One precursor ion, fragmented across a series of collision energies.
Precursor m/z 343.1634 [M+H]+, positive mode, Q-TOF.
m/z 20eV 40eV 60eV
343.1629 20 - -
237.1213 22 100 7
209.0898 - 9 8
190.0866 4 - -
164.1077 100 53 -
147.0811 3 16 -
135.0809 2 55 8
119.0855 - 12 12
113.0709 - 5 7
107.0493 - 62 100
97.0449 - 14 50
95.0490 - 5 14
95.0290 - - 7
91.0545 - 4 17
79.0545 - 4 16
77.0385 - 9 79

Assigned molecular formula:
C17H21F3N2O2
Proposed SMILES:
CC1COc2ccccc2CN1C(=O)NCC1(C(F)(F)F)CCC1
